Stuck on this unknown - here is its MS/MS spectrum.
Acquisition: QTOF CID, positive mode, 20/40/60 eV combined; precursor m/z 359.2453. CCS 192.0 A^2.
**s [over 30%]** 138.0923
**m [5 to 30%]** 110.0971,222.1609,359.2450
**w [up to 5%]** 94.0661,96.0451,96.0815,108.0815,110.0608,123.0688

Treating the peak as [M+H]+ leaves a neutral of 359.2453 - 1.0073 = 358.2380 Da.
Elemental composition C20H30N4O2 (+3.2 ppm, RDBE 8), picked from 21 formulas within 10 ppm.
The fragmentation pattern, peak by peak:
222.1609 C12H20N3O+, loss of C8H11NO
138.0923 C8H12NO+, loss of C12H19N3O
110.0971 C7H12N+, loss of C13H19N3O2
108.0815 C7H10N+, loss of C13H21N3O2
Fragment-to-structure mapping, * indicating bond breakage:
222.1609 *N1CC2CCCC2(c2nc(C(C)C)no2)C1
138.0923 *Cc1oc(C(C)C)nc1C
110.0971 *N1CC2CCCC2(*)C1
108.0815 *N1CC2CCCC2(*)C1
The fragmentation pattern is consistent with Cc1nc(C(C)C)oc1CN1CC2CCCC2(c2nc(C(C)C)no2)C1, formula C20H30N4O2.
